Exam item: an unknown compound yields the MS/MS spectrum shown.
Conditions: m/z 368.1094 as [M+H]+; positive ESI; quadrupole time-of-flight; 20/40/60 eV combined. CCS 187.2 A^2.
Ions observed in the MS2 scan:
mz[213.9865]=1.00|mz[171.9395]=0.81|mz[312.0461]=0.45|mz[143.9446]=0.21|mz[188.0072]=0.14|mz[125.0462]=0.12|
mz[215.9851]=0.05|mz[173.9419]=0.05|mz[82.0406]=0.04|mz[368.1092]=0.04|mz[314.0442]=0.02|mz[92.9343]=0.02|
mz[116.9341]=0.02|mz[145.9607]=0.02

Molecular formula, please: C15H22BrN5O. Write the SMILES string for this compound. CC(C)n1cc(Br)cc1C(=O)NCc1ncnn1C(C)(C)C.
